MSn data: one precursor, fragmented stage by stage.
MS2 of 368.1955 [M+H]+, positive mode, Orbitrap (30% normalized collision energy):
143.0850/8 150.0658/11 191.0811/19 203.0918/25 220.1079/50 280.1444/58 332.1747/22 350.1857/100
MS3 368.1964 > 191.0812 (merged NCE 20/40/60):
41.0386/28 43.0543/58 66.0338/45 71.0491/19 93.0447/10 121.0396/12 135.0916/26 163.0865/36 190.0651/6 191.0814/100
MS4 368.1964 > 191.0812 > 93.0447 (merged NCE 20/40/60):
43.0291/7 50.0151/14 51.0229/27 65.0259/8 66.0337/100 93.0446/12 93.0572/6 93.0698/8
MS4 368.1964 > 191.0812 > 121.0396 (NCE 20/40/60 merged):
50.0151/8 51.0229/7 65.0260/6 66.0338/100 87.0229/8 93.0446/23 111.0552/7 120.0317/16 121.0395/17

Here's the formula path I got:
C21H26N3O3+ -(C11H15NO)-> C10H11N2O2+ -(C5H6O2)-> C5H5N2+
C21H26N3O3+ -(C11H15NO)-> C10H11N2O2+ -(C4H6O)-> C6H5N2O+
Formula	C21H25N3O3
Smiles	CC(C)C(=O)Nc1cc(C(=O)N2CCC(O)(c3ccccc3)CC2)ccn1
